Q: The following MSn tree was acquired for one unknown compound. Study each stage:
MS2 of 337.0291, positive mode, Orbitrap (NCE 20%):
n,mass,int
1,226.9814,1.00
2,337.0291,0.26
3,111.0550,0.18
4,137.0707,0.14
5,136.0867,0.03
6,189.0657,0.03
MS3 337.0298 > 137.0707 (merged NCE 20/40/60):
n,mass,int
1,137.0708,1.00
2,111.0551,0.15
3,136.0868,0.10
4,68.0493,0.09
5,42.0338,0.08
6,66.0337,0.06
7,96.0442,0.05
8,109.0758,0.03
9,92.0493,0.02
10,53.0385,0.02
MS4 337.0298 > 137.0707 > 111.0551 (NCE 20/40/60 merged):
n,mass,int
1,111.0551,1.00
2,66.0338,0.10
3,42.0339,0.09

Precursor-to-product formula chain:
C13H14BrN4O2+ -(C6H5BrN2O)-> C7H9N2O+ -(C2H2)-> C5H7N2O+
ADDUCT: [M+H]+
FORMULA: C13H13BrN4O2
SMILES: Cc1ccc(=O)n(CCNC(=O)c2cncc(Br)c2)n1
